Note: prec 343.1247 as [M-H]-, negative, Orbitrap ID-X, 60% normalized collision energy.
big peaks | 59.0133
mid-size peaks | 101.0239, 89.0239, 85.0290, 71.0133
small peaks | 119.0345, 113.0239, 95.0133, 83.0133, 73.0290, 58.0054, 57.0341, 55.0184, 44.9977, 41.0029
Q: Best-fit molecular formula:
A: C12H24O11
Q: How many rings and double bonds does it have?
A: 1
Q: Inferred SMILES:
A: OCC(O)C(O)C(OC1OC(CO)C(O)C(O)C1O)C(O)CO
Q: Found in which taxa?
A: Helianthus annuus
